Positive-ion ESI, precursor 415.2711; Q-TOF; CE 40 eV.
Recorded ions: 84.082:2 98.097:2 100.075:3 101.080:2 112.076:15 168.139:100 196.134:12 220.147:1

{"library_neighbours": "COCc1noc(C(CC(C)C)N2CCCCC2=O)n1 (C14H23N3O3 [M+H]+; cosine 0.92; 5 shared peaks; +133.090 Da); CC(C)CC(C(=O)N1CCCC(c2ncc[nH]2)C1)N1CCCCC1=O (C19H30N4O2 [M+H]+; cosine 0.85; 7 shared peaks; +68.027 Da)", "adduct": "[M+H]+", "formula": "C23H34N4O3", "fragments": "196.134 C11H18NO2+, 168.139 C10H18NO+, 112.076 C6H10NO+", "diagnostic_ions": "84.082 = tetrahydropyridinium (piperidine type)", "smiles": "CC(C)CC(C(=O)N1CCC(CNC(=O)c2ccccn2)CC1)N1CCCCC1=O"}
